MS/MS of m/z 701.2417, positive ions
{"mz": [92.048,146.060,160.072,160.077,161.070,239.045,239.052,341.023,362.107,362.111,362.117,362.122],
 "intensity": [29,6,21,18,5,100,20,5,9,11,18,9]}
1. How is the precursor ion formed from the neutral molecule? [2M+Na]+
2. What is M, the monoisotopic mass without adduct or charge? 339.1253
3. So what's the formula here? C15H21N3O4S
4. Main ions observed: 161.070 C7H10N2NaO+, 160.072 C8H11NNaO+, 92.048 C4H7NNa+
5. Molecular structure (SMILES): Cc1noc(C)c1C(C)NS(=O)(=O)N1CCCC1c1ccco1
6. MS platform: Bruker timsTOF Pro 2
7. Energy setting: 60 eV
8. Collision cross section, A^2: 242.8
